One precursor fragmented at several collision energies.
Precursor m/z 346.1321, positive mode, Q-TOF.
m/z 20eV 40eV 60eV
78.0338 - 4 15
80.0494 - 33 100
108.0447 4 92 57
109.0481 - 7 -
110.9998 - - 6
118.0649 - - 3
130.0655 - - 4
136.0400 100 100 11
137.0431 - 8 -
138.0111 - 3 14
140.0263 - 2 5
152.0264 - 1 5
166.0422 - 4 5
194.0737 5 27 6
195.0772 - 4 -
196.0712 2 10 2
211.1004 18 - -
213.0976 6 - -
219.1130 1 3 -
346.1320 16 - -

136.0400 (C7H6NO2+) is most intense at low collision energy but is overtaken by 80.0494 (C5H6N+) at high collision energy.
How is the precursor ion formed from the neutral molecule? [M+H]+. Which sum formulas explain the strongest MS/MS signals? 211.1004 C11H16ClN2+; 194.0737 C11H13ClN+; 138.0111 C7H5ClN+; 136.0400 C7H6NO2+; 108.0447 C6H6NO+; 80.0494 C5H6N+; 78.0338 C5H4N+. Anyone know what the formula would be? C18H20ClN3O2. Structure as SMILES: O=C(Cn1ccccc1=O)NC1CCCN(c2ccccc2Cl)C1.
